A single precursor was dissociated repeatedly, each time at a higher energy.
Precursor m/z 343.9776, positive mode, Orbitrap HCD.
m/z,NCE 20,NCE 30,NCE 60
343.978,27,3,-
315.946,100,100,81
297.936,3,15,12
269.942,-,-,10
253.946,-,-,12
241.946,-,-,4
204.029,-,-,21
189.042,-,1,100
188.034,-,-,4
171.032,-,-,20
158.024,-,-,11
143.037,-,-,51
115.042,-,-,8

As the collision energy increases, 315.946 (C10H7INO3+) gives way to 189.042 (C10H7NO3+) as the dominant ion.
1. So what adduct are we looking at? [M+H]+
2. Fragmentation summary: 315.946 C10H7INO3+; 297.936 C10H5INO2+; 253.946 C9H5IN+; 189.042 C10H7NO3+; 171.032 C10H5NO2+; 158.024 C9H4NO2+; 143.037 C9H5NO+
3. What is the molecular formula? C12H10INO3
4. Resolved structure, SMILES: [nH]1cc(C(=O)OCC)c(=O)c2cccc(I)c12
